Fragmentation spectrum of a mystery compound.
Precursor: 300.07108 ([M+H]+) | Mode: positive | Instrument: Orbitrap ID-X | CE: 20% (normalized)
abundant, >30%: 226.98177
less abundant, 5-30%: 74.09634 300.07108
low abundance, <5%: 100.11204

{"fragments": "226.98177 C8H8BrN2O+; 74.09634 C4H12N+", "formula": "C12H18BrN3O", "rdbe": "5", "smiles": "N(CC)(CC)CCNC(=O)c1ccc(Br)cn1"}
